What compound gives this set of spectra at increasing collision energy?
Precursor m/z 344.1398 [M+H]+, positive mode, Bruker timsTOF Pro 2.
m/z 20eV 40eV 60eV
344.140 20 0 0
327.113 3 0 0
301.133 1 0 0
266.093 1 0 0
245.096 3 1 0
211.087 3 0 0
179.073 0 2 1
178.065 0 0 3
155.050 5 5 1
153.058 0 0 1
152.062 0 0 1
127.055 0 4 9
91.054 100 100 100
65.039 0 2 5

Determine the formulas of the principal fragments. 91.054 C7H7+. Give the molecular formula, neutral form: C21H17N3O2. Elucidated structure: O=C(Cc1noc(-c2cccc3ccccc23)n1)NCc1ccccc1.
